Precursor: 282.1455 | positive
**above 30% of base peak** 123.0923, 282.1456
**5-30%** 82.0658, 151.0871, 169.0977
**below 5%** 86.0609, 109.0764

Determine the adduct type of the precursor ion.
[M+H]+
Provide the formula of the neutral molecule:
C13H19N3O4
What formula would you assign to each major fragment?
151.0871 C8H11N2O+, 123.0923 C7H11N2+, 82.0658 C5H8N+
Structure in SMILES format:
Cc1nn(C)c(C)c1CC(=O)N1CCOCC1C(=O)O
Which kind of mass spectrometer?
Bruker timsTOF Pro 2
Which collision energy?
20/40/60 eV combined
Collision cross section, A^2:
166.8
